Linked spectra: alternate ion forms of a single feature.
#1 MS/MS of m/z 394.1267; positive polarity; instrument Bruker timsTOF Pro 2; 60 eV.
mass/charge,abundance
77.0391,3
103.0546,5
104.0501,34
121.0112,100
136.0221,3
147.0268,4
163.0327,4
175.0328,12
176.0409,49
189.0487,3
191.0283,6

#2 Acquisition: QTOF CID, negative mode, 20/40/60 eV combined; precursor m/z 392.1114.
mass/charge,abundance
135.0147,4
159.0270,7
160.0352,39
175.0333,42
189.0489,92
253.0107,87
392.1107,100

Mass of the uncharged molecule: 393.1194 from 394.1267 as [M+H]+, 393.1187 from 392.1114 as [M-H]-.
{"formula": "C18H23N3O3S2", "fragments": "from the [M+H]+ precursor, 176.0409 C9H8N2S+; 175.0328 C9H7N2S+; 163.0327 C8H7N2S+; 104.0501 C7H6N+; 77.0391 C6H5+", "smiles": "C1CC(NC(=O)CS(=O)(=O)Cc2nnc(-c3ccccc3)s2)CCC1C"}
